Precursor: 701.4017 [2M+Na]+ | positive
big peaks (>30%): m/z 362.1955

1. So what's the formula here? C19H25N5O
2. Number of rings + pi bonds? 10
3. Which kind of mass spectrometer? Bruker timsTOF Pro 2
4. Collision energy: stepped 20/40/60 eV
5. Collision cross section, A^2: 277.4
